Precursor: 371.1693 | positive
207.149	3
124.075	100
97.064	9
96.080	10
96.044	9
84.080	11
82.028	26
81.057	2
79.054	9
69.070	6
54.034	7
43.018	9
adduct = [M+H]+
formula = C17H21F3N4O2
fragments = 124.075 C7H10NO+; 97.064 C6H9O+; 96.080 C6H10N+; 96.044 C5H6NO+; 84.080 C5H10N+; 82.028 C4H4NO+; 79.054 C6H7+; 43.018 C2H3O+
smiles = CC(C)c1ocnc1CN1CCC(Oc2nccc(C(F)(F)F)n2)CC1
instrument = Orbitrap ID-X
collision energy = NCE 60
